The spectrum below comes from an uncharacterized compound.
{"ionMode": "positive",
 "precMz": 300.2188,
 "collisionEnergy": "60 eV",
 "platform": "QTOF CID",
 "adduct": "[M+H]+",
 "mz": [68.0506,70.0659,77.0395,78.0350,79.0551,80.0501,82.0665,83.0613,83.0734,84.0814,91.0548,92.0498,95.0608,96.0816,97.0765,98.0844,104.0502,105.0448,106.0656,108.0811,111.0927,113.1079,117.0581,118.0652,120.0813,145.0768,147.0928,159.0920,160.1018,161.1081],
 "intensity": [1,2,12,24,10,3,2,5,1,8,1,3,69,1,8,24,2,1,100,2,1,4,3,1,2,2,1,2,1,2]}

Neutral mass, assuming [M+H]+: 300.2188 - 1.0073 = 299.2115 Da.
Note: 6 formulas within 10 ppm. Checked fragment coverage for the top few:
C17H25N5 +1.8 ppm, 100%
C14H26FN5O -2.1 ppm, 96%
C16H30ClN3 -4.4 ppm, 48%
C14H29N5S -9.5 ppm, 95%
Record: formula C17H25N5; mass accuracy +1.8 ppm; RDBE 8; chosen by fragment support.
Assigned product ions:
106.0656 C7H8N+, loss of C10H18N4
98.0844 C5H10N2+, loss of C12H16N3
95.0608 C5H7N2+, loss of C12H19N3
78.0350 C5H4N+, loss of C12H22N4
77.0395 C6H5+, loss of C11H21N5
Fragment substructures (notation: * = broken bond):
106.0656 *C(C)c1cccnc1
98.0844 *N1CCN(*)C(C)C1
95.0608 *Cc1nccn1C
78.0350 *c1cccnc1
We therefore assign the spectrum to CC1CN(C(C)c2cccnc2)CCN1Cc1nccn1C, a compound of formula C17H25N5.
